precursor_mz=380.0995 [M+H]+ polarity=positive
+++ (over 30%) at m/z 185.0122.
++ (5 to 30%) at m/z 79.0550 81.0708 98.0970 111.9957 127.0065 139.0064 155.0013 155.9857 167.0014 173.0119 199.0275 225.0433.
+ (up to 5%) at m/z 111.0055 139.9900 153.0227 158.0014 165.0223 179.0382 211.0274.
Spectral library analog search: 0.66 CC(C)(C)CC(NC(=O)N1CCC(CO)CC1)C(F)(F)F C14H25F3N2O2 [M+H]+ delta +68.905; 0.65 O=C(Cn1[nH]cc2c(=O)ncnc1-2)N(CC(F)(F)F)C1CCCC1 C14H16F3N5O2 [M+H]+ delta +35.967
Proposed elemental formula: C15H17ClF3N3O3
Which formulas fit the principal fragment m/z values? 211.0274 C9H8ClN2O2+, 139.9900 C6H3ClNO+, 111.0055 C3H2F3O+, 98.0970 C6H12N+, 81.0708 C6H9+
Structure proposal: O=C(CC(F)(F)F)NCC1CCCN(c2ncc(C(=O)O)cc2Cl)C1
Instrument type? Bruker timsTOF Pro 2
Energy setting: 60 eV
CCS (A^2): 179.5
